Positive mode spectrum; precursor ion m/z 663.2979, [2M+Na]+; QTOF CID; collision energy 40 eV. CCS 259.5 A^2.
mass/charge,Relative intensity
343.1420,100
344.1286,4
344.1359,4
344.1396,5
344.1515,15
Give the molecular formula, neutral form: C17H21FN2O3
Detected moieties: amide; benzene ring; pyrrolidine
SMILES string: NC(=O)C1CC(F)CN1C(=O)c1cccc(OC2CCCC2)c1
